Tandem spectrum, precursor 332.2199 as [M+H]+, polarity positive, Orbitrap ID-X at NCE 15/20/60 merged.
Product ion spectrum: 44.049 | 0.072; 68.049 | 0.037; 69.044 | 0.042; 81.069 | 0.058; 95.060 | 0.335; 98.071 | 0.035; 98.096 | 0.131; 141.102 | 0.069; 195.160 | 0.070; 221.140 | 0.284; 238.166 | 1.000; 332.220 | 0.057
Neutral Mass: 331.2121
Precursor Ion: C16H26N7O+
Fragments: 238.166 C11H20N5O+; 221.140 C11H17N4O+; 195.160 C10H19N4+; 141.102 C7H13N2O+; 98.096 C6H12N+; 95.060 C5H7N2+; 81.069 C6H9+; 44.049 C2H6N+
Formula: C16H25N7O
Rdbe: 8
Groups: urea; piperidine; pyrazole
Smiles: Cc1nc(C)n(CC2CCCN(C(=O)NC(C)c3cn[nH]c3)C2)n1
